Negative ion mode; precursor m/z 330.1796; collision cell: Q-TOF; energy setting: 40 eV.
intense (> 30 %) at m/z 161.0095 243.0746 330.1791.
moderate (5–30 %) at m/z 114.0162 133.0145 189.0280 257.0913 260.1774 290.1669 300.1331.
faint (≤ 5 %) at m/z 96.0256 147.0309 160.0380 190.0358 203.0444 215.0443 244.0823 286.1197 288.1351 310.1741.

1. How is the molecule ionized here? [M-H]-
2. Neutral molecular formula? C16H24F3N3O
3. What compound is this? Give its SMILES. CC(C)N(C)CC1CCN(C(=O)c2c[nH]c(C(F)(F)F)c2)CC1
